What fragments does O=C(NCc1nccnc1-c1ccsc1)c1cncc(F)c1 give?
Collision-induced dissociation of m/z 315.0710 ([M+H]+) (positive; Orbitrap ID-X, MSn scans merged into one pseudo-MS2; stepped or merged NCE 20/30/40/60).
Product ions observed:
76.0181 / 6,
90.0338 / 4,
96.0244 / 9,
97.0107 / 17,
104.0495 / 4,
114.0350 / 7,
121.0107 / 4,
122.0059 / 5,
124.0194 / 8,
131.0604 / 16,
134.0059 / 11,
142.0526 / 2,
148.0216 / 3,
152.0165 / 13,
174.0248 / 3,
175.0327 / 100,
315.0718 / 26
